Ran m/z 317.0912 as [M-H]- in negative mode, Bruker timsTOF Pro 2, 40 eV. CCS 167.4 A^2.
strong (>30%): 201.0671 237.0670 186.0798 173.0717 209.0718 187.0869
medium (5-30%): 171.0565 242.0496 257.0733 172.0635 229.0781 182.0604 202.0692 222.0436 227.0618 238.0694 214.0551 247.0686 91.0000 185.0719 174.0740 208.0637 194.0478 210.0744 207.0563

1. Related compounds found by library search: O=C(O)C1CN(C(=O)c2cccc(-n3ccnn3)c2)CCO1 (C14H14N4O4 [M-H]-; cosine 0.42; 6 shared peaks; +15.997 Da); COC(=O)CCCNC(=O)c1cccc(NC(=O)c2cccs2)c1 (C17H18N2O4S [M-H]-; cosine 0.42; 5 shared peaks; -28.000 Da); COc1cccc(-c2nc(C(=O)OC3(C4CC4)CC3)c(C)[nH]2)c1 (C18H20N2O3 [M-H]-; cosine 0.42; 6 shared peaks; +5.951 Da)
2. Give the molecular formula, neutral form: C14H14F4N2O2
3. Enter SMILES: FC(F)(COCc1nc2ccc(CC)cc2c(=O)[nH]1)C(F)F
